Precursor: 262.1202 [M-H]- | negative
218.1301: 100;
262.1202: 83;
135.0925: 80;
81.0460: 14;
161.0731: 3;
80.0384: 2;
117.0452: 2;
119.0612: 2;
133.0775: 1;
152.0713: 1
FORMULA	C13H17N3O3
FRAGMENTS	218.1301 C12H16N3O-, 135.0925 C8H11N2-, 81.0460 C4H5N2-
GROUPS	carboxylic acid, lactam, imidazole
SMILES	Cn1cncc1C1C(C(=O)O)CCC(=O)N1C1CC1
INSTRUMENT	Bruker timsTOF Pro 2
COLLISION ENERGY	20/40/60 eV combined
CCS	160.7
